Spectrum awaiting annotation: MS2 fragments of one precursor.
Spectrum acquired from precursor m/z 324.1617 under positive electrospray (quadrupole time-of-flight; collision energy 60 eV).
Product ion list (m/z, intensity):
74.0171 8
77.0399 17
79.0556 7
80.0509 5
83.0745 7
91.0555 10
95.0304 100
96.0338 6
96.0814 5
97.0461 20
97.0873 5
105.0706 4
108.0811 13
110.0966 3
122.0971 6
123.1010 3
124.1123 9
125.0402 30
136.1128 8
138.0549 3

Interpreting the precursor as [M+H]+ gives M = 324.1617 - 1.0073, i.e. 323.1544 Da.
Taking C17H22FNO4 from the 30 candidates at 10 ppm (+3.5 ppm error, RDBE 7).
Main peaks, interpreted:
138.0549 C7H8NO2+, loss of C10H15FO2
125.0402 C7H6FO+, loss of C10H17NO3
124.1123 C8H14N+, loss of C9H9FO4
108.0811 C7H10N+, loss of C10H13FO4
97.0873 C6H11N+, loss of C11H12FO4
97.0461 C6H6F+, loss of C11H17NO4
96.0814 C6H10N+, loss of C11H13FO4
95.0304 C6H4F+, loss of C11H19NO4
83.0745 C5H9N+, loss of C12H14FO4
Fragment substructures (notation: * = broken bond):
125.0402 *COc1cccc(F)c1
97.0461 *c1cccc(F)c1
95.0304 *c1cccc(F)c1
Best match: c1(F)cccc(OCC(=O)N2CCCC2C2COCCC2O)c1 [C17H22FNO4]
